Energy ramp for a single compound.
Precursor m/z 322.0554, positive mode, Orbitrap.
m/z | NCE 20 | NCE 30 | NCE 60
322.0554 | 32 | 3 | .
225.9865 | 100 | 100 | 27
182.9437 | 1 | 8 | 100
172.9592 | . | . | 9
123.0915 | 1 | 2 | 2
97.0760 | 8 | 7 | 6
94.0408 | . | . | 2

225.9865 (C9H9BrNO+) rules the low-energy spectrum, and 182.9437 (C7H4BrO+) rules the high-energy one.
{"adduct": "[M+H]+", "fragments": "225.9865 C9H9BrNO+; 182.9437 C7H4BrO+", "formula": "C14H16BrN3O", "smiles": "n1(CCNC(=O)c2cccc(Br)c2)nc(C)cc1C"}
